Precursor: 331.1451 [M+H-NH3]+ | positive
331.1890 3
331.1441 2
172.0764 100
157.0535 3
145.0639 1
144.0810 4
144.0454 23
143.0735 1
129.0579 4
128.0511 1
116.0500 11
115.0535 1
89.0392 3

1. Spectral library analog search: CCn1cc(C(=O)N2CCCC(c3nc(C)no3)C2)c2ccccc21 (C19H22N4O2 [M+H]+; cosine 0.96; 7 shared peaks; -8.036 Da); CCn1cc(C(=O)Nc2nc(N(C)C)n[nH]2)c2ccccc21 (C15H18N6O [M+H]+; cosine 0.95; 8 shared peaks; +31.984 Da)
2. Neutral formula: C21H21N3O2
3. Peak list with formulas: 172.0764 C11H10NO+, 144.0810 C10H10N+, 144.0454 C9H6NO+, 129.0579 C9H7N+, 116.0500 C8H6N+
4. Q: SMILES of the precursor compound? CCn1cc(C(=O)N2Cc3ccccc3CC2C(N)=O)c2ccccc21
5. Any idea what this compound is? 2-(1-ethyl-1H-indole-3-carbonyl)-1,2,3,4-tetrahydroisoquinoline-3-carboxamide
6. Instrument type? Bruker timsTOF Pro 2
7. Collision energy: stepped 20/40/60 eV
